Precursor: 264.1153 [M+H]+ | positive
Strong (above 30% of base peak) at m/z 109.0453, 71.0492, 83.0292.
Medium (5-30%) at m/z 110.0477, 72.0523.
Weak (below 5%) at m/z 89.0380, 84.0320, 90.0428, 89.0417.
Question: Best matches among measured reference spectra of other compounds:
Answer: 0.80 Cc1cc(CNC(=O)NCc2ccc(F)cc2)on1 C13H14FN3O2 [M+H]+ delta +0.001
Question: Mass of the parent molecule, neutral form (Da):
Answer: 263.1070
Question: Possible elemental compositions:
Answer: C13H14FN3O2 (+3.9 ppm), C10H18ClF4N (+6.2 ppm), C8H15ClFN7 (+7.1 ppm), C8H14F5N3O (+8.8 ppm), C10H18FN3O2S (-8.9 ppm); 16 CHNOPSFCl formulas within 10 ppm
Question: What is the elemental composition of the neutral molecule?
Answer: C13H14FN3O2
Question: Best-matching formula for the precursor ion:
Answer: C13H15FN3O2+
Question: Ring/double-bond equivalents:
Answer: 8
Question: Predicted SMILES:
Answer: c1c(F)cccc1CNc1nnc(C2CCCO2)o1
Question: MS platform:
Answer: Bruker timsTOF Pro 2
Question: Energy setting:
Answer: 60 eV
Question: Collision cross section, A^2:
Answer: 160.7
